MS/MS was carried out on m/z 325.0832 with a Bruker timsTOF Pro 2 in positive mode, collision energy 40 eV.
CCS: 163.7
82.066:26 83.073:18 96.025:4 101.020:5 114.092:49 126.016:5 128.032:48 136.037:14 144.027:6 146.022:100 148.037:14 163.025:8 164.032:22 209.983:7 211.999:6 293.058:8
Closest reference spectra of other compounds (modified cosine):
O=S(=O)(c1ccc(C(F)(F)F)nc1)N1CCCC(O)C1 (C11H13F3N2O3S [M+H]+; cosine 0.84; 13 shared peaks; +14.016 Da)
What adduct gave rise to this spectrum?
[M+H]+
Candidate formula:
C12H15F3N2O3S
Which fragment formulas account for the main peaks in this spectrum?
148.037 C6H5F3N+; 146.022 C6H3F3N+; 114.092 C6H12NO+; 83.073 C5H9N+; 82.066 C5H8N+
Structure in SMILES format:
COCC1CCCN1S(=O)(=O)c1ccc(C(F)(F)F)nc1
